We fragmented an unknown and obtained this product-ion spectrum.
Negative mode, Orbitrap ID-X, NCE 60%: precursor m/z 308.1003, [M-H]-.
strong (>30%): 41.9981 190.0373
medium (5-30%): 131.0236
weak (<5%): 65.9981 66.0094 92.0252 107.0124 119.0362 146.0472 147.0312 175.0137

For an [M-H]- ion, the uncharged species has mass 308.1003 + 1.0073 = 309.1076 Da.
My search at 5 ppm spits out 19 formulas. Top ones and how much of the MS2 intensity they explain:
C12H15N5O5 +0.8 ppm, 100%
C10H17F2N5O2S +1.5 ppm, 67%
C12H23NO4S2 +2.3 ppm, 91%
C8H19F3N3O4P +3.4 ppm, 91%
C13H11N9O -3.5 ppm, 74%
No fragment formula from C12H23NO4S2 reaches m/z 131.0236, yet C12H15N5O5 explains it as C5HN5-.
Highest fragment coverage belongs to C12H15N5O5, which deviates by +0.8 ppm and has RDBE 8.
Main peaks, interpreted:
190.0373 C7H4N5O2-, loss of C5H10O3
147.0312 C6H3N4O-, loss of C6H11NO4
131.0236 C5HN5-, loss of C7H13O5
41.9981 CNO-, loss of C11H14N4O4; cyanate
Proposed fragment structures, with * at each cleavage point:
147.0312 *Cn1cnc2c(=O)nc(*)[nH]c21
ID: CC(C)(C)OC(=O)Nc1nc(=O)c2ncn(CC(=O)O)c2[nH]1  FORMULA: C12H15N5O5
